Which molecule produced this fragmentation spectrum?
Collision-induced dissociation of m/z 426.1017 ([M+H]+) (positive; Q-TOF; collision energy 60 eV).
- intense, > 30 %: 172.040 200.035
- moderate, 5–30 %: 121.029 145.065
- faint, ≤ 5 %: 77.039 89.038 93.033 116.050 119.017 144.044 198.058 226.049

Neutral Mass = 425.0933
Precursor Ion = C22H20NO6S+
Fragments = 226.049 C13H8NO3+, 200.035 C11H6NO3+, 172.040 C10H6NO2+, 145.065 C10H9O+, 144.044 C9H6NO+
Diagnostic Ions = 77.039 = phenyl
Formula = C22H19NO6S
Rdbe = 14
Groups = lactam, methoxy, benzene ring
Smiles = COc1ccc(C2c3c(oc4ccccc4c3=O)C(=O)N2C2CCS(=O)(=O)C2)cc1
